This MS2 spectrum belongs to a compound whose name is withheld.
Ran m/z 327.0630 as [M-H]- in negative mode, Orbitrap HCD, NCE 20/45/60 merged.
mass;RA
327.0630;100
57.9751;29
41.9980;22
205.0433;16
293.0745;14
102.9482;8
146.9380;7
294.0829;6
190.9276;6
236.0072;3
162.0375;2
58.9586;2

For [M-H]- the neutral molecule weighs 327.0630 + 1.0073 = 328.0703.
46 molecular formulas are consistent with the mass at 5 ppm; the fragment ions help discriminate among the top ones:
C9H17F5N2OS2 +0.1 ppm, 79%
C17H16N2OS2 -0.4 ppm, 80%
C11H15F3N2O4S -0.6 ppm, 80%
C6H16ClF3N6O2S +2.0 ppm, 79%
C14H14F2N2O3S +2.9 ppm, 80%
Parsimony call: C17H16N2OS2 (-0.4 ppm, RDBE 11) beats C11H15F3N2O4S, which covers the fragments equally but needs more heteroatom kinds.
Fragment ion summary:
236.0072 C10H8N2OS2-, loss of C7H7
205.0433 C10H9N2OS-, loss of C7H6S
41.9980 CNO-, loss of C16H15NS2; cyanate
Substructures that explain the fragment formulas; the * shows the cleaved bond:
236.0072 *Sc1nc2sc3c(c2c(=O)[nH]1)CCCC3
205.0433 *c1nc2sc3c(c2c(=O)[nH]1)CCCC3
Candidate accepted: O=c1[nH]c(SCc2ccccc2)nc2sc3c(c12)CCCC3, C17H16N2OS2.
